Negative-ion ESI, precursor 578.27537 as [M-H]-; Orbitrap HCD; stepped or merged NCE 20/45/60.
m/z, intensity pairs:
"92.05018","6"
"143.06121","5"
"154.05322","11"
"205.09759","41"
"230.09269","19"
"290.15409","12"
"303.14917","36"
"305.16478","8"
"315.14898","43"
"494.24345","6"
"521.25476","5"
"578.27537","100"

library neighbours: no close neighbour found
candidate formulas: C19H46N7O9PS (+1.9 ppm), C24H40F3N7O4S (+2.1 ppm), C34H37N5O4 (-3.3 ppm); 167 CHNOPSFCl formulas within 5 ppm
formula: C34H37N5O4
precursor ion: C34H36N5O4-
rdbe: 19
groups: amide, aniline nitrogen, benzene ring, morpholine
smiles: Cc1c(NC(=O)c2ccc(C(C)(C)C)cc2)cccc1-c1cn(C)c(=O)c(Nc2ccc(C(=O)N3CCOCC3)cc2)n1
